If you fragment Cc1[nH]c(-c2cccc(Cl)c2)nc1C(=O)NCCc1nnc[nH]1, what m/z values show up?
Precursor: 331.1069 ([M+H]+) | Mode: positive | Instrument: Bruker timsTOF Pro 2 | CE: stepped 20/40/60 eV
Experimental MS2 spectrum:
large (30-100%): 219.0326 [C11H8ClN2O+] | medium (5-30%): 96.0562 [C4H6N3+] 113.0826 [C4H9N4+] 138.0112 150.0109 164.0265 178.0057 193.0530 [C10H10ClN2+] 313.0969 [C15H14ClN6+] 331.1072 [C15H16ClN6O+] | small (0-5%): 111.0001 [C6H4Cl+] 123.0000 137.0158 191.0375 [C10H8ClN2+] 218.0484 [C11H9ClN3+] 237.0429
Collision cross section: 186.4
